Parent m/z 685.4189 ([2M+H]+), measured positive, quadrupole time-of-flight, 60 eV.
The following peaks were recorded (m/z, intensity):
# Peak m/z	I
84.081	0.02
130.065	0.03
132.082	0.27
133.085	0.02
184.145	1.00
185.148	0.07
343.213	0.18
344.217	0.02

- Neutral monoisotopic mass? 342.2056
- Which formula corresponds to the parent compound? C19H26N4O2
- Proposed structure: O=C(C1Cc2ccccc2CN1)N1CCCC(N2CCNCC2=O)C1
- Putative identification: 1-[1-(1,2,3,4-tetrahydroisoquinoline-3-carbonyl)piperidin-3-yl]piperazin-2-one
